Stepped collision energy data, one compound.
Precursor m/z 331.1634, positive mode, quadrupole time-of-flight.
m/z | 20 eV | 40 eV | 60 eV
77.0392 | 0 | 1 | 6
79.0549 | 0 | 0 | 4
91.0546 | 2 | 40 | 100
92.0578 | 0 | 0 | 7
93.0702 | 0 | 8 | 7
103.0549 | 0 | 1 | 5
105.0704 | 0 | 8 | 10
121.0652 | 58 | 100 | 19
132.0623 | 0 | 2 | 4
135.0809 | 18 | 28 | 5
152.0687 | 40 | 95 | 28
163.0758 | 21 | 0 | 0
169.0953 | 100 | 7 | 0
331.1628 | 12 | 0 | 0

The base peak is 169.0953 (C6H12F3N2+) when the collision energy is low and 91.0546 (C7H7+) when it is high.
ADDUCT: [M+H]+
FRAGMENTS: 169.0953 C6H12F3N2+; 163.0758 C10H11O2+; 152.0687 C6H9F3N+; 135.0809 C9H11O+; 121.0652 C8H9O+; 105.0704 C8H9+; 91.0546 C7H7+
FORMULA: C16H21F3N2O2
SMILES: COc1ccccc1CCC(=O)N1CC(N)CCC1C(F)(F)F
